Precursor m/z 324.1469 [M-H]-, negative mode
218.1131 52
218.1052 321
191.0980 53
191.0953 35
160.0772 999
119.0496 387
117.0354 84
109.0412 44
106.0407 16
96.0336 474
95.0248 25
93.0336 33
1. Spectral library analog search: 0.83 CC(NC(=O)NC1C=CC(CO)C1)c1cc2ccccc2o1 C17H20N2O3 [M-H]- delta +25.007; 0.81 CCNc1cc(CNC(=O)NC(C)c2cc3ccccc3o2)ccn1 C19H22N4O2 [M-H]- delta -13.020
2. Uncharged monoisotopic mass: 325.1539
3. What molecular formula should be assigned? C17H19N5O2
4. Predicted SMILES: c1c(C(C)NC(=O)NCc2nnc3n2CCC3)oc2ccccc12
5. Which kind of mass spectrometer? Bruker timsTOF Pro 2
6. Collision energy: 40 eV
7. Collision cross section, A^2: 174.0
